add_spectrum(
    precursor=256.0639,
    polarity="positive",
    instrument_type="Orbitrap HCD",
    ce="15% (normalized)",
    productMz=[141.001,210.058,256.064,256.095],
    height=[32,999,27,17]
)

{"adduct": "[M+H]+", "formula": "C11H13NO4S", "neutral_losses": "CH2O2 (formic acid (or H2O + CO)) to 210.058", "groups": "carboxylic acid; sulfonamide; benzene ring; pyrrolidine", "smiles": "O=C(O)C1CCCN1S(=O)(=O)c1ccccc1"}
